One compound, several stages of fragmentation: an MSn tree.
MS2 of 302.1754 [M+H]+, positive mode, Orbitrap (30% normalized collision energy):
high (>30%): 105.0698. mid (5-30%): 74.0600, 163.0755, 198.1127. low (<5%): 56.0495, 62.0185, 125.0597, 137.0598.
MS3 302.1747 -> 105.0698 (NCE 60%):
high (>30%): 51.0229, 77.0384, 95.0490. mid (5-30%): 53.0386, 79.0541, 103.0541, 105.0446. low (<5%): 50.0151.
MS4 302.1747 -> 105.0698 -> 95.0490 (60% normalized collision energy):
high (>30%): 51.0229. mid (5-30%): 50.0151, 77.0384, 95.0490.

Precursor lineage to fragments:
C18H24NO3+ -(C10H15NO3)-> C8H9+
What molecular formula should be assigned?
C18H23NO3
Predicted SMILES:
COc1cccc(OCC(O)CNC(C)c2ccccc2)c1
